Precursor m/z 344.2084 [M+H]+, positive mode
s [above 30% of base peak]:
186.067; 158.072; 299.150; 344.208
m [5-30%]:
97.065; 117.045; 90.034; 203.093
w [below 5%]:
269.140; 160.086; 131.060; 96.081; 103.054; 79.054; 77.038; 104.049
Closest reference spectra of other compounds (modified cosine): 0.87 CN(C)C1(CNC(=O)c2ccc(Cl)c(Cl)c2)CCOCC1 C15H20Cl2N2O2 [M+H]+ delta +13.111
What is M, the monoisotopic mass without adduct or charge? 343.2008
Deduce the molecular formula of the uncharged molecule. C18H25N5O2
Which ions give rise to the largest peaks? 299.150 C16H19N4O2+, 186.067 C10H8N3O+, 158.072 C9H8N3+
What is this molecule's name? N-{[4-(dimethylamino)oxan-4-yl]methyl}-3-(5-methyl-1H-1,2,4-triazol-3-yl)benzamide
Identify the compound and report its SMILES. Cc1nc(-c2cccc(C(=O)NCC3(N(C)C)CCOCC3)c2)n[nH]1
Instrument: Bruker timsTOF Pro 2
CE: stepped 20/40/60 eV
CCS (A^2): 189.6
